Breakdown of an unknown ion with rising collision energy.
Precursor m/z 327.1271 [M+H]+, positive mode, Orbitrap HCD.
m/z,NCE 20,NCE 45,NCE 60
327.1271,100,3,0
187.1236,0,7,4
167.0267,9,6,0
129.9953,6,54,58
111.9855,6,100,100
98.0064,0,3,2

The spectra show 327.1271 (C17H19N4OS+) as the strongest signal at low energy, with 111.9855 (C4H2NOS+) taking its place at high energy.
- Give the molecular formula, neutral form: C17H18N4OS
- Structure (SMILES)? CC(C)c1nc2ccccc2n1C1CN(C(=O)c2cscn2)C1
